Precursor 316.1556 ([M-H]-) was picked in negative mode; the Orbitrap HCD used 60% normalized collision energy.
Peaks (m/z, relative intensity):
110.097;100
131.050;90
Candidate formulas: C9H25FN5O4P (+0.2 ppm), C18H23NO4 (+0.5 ppm), C11H23N7O2S (-1.6 ppm), C13H24ClN5O2 (+3.2 ppm), C13H23F4NO3 (+4.6 ppm); 14 CHNOPSFCl formulas within 5 ppm
Candidate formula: C18H23NO4
Formula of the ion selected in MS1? C18H22NO4-
What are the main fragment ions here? 131.050 C9H7O-, 110.097 C7H12N-
Predicted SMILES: O=C(O)C(CC(=O)N1CCC2(CCOCC2)C1)c1ccccc1
